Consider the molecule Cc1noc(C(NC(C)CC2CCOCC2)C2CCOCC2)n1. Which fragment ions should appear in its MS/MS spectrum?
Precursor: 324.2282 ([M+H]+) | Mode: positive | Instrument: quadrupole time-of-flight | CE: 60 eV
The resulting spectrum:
major, over 30% | 79.0551, 97.0656
moderate, 5 to 30% | 67.0551, 77.0392, 81.0707, 83.0861, 109.1019, 114.0918
CCS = 177.9
